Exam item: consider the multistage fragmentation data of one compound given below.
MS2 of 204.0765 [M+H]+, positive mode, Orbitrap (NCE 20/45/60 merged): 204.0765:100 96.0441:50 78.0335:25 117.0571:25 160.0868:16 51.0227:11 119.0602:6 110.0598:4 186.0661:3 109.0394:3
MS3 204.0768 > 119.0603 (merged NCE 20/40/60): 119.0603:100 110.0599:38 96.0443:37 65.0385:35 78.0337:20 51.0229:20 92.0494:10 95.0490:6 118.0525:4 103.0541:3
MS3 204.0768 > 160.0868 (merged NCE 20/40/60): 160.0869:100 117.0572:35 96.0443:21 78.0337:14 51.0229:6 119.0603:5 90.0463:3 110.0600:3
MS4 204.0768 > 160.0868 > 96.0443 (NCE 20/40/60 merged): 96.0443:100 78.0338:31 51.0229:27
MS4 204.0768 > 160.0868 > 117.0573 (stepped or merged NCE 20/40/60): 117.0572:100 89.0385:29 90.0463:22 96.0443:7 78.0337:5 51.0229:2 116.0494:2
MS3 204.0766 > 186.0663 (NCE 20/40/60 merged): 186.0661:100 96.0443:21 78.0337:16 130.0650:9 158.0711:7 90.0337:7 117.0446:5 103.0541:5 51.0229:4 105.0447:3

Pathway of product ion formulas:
C10H10N3O2+ -(CO2)-> C9H10N3+ -(CH3N2)-> C8H7N+
C10H10N3O2+ -(H2O)-> C10H8N3O+
{"formula": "C10H9N3O2", "smiles": "Cc1c(C(=O)O)cnn1-c1ccccn1"}
